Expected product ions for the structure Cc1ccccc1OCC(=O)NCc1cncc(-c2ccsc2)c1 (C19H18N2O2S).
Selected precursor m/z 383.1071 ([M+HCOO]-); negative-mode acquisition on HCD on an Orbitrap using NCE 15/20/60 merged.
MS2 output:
44.9978:100 59.0136:5[C2H3O2-] 107.0497:33[C7H7O-] 160.0221:8[C9H6NS-] 337.1022:45
